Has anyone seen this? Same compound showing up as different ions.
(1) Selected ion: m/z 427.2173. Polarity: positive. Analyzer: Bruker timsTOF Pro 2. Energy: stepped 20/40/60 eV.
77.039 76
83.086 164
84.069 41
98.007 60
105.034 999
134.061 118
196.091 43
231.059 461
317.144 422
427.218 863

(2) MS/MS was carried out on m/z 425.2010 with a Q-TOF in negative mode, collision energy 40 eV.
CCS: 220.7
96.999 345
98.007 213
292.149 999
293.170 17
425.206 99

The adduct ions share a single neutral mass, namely 426.2100 from 427.2173 as [M+H]+, 426.2083 from 425.2010 as [M-H]-.
What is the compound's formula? C23H30N4O2S
Main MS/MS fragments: from the [M+H]+ precursor, 317.144 C16H21N4OS+; 231.059 C12H11N2OS+; 134.061 C8H8NO+; 105.034 C7H5O+; 83.086 C6H11+
Common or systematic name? N-({4-[(4-cyclohexanecarbonylpiperazin-1-yl)methyl]-1,3-thiazol-2-yl}methyl)benzamide
Output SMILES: O=C(NCc1nc(CN2CCN(C(=O)C3CCCCC3)CC2)cs1)c1ccccc1
